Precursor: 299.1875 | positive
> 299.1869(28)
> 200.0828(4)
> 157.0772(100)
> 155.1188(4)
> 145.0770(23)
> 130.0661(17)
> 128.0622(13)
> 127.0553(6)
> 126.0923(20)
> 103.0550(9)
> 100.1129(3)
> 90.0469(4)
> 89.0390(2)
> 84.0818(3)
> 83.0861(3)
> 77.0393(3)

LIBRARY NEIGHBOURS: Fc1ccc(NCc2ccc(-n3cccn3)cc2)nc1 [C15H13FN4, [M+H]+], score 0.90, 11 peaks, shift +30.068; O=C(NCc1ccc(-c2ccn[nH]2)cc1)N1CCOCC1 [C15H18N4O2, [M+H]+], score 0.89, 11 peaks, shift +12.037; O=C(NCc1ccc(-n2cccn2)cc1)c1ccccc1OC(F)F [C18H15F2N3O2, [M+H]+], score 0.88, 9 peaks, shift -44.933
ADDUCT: [M+H]+
NEUTRAL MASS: 298.1794
FORMULA: C17H22N4O
SMILES: O=C(NCc1ccc(-n2cccn2)cc1)N1CCCC1(C)C
NAME: 2,2-dimethyl-N-{[4-(1H-pyrazol-1-yl)phenyl]methyl}pyrrolidine-1-carboxamide
INSTRUMENT: Bruker timsTOF Pro 2
COLLISION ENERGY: 20/40/60 eV combined
CCS: 177.1
